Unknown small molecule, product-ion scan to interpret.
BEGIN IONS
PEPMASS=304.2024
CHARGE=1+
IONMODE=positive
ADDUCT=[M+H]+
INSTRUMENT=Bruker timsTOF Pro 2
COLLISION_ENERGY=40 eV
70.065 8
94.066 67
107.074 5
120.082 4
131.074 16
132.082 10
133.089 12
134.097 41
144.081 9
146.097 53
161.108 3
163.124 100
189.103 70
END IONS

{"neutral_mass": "303.1947", "fragments": "189.103 C11H13N2O+; 163.124 C10H15N2+; 94.066 C6H8N+", "diagnostic_ions": "70.065 = pyrrolinium (proline/pyrrolidine immonium)", "formula": "C17H25N3O2", "rdbe": "7", "smiles": "Cc1cccc(C2CCCN2C(=O)NCC2CCCOC2)n1"}
